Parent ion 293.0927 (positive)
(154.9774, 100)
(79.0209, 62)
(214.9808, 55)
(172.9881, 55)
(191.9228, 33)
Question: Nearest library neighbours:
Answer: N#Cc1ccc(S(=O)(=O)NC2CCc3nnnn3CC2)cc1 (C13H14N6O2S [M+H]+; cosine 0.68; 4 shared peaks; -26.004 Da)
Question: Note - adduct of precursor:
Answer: [M+Na]+
Question: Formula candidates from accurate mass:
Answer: C11H20ClFO4 (+0.2 ppm), C12H18N2O3S (-1.2 ppm), C12H16ClFN4 (-4.7 ppm); 13 CHNOPSFCl formulas within 5 ppm
Question: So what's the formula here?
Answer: C12H18N2O3S
Question: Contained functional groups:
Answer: carboxylic acid; amide; thiazole
Question: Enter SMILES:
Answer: Cc1nc(C)c(C(=O)NC(C)(C(=O)O)C(C)C)s1
Question: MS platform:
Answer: Orbitrap ID-X
Question: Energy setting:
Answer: NCE 30%
